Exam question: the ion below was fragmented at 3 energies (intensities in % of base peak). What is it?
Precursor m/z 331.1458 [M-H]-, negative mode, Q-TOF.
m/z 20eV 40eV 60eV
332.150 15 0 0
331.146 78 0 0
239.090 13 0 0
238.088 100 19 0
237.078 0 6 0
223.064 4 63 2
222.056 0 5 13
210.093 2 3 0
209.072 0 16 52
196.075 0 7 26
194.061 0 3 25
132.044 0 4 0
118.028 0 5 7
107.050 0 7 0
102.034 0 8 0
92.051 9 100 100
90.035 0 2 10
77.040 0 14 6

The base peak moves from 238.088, C15H12NO2-, at the lowest energy to 92.051, C6H6N-, at the highest.
Question: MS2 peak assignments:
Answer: 238.088 C15H12NO2-, 223.064 C14H9NO2-, 222.056 C14H8NO2-, 209.072 C13H9N2O-, 196.075 C13H10NO-, 194.061 C13H8NO-, 92.051 C6H6N-, 77.040 C6H5-
Question: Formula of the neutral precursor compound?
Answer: C21H20N2O2
Question: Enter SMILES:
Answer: COc1cccc(CNc2ccccc2C(=O)Nc2ccccc2)c1
